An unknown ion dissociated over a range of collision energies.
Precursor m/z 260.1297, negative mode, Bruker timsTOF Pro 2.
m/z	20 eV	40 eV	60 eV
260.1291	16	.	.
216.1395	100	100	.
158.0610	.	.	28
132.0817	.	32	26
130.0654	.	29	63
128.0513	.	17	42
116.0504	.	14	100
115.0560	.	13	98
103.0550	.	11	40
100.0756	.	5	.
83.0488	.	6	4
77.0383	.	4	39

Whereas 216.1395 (C14H18NO-) is the most intense fragment under gentle conditions, 116.0504 (C8H6N-) prevails under harsh ones.
The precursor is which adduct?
[M-H]-
Which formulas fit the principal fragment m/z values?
216.1395 C14H18NO-, 158.0610 C10H8NO-, 132.0817 C9H10N-, 130.0654 C9H8N-, 128.0513 C9H6N-, 116.0504 C8H6N-, 115.0560 C9H7-, 103.0550 C8H7-
What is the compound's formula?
C15H19NO3
Canonical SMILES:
CC(C)CC(=O)N1CCCc2c(C(=O)O)cccc21
What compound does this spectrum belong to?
1-(3-methylbutanoyl)-1,2,3,4-tetrahydroquinoline-5-carboxylic acid
